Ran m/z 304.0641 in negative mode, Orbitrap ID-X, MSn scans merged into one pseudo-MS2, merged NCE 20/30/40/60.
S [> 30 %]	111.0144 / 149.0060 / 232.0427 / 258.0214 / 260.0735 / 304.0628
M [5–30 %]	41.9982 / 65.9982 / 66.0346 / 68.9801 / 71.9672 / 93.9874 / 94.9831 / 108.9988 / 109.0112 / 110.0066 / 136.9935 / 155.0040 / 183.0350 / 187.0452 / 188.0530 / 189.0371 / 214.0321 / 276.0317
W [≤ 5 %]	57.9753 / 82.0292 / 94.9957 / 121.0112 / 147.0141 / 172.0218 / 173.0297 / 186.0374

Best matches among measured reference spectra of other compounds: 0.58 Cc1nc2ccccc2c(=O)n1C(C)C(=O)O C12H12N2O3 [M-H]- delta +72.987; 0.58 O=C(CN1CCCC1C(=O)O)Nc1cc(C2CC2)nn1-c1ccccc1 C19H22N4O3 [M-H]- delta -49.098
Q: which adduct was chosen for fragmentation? [M-H]-
What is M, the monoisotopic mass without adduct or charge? 305.0722
Formula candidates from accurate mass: C9H16N5O3PS (+0.8 ppm), C12H13F2NO6 (+0.9 ppm), C10H15F4NO3S (+1.6 ppm), C8H18ClFN3O4P (+2.1 ppm), C15H15NO4S (-2.6 ppm); 25 CHNOPSFCl formulas within 5 ppm
Which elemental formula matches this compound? C15H15NO4S
Fragment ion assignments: 260.0735 C14H14NO2S-; 258.0214 C13H8NO3S-; 232.0427 C12H10NO2S-; 214.0321 C12H8NOS-; 188.0530 C11H10NS-; 136.9935 C6H3NOS-; 111.0144 C5H5NS-; 110.0066 C5H4NS-
Which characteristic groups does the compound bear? ester; benzene ring; pyridine
Structure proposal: CCOC(=O)c1c(C)[nH]c(=O)c(Sc2ccccc2)c1O
